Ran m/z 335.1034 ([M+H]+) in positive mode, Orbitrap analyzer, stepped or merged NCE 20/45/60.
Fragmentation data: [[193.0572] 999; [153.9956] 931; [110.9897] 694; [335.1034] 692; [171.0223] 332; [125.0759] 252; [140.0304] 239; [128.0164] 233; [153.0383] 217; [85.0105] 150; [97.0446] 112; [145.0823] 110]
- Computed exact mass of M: 334.0963
- Precursor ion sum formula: C14H18F3N2O2S+
- Annotated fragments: 171.0223 C6H7N2O2S+, 153.9956 C6H4NO2S+, 128.0164 C5H6NOS+, 125.0759 C8H10F+, 110.9897 C5H3OS+
- Deduce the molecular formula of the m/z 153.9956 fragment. C6H4NO2S+
- Neutral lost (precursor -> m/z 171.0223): C8H11F3
- What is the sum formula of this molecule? C14H17F3N2O2S
- Anyone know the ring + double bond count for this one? 6
- Present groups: amide; thiophene; trifluoromethyl
- Elucidated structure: NC(=O)c1ccc(C(=O)NCC2CCC(C(F)(F)F)CC2)s1
